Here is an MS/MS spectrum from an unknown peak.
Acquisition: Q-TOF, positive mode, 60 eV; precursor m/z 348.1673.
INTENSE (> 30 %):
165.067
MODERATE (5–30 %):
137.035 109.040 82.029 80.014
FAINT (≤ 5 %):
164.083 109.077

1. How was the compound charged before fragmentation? [M+H]+
2. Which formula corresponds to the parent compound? C16H21N5O4
3. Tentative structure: c1(C)c(C(=O)NC2COCC2Oc2cnn(C)c2)nn2c1OCCC2
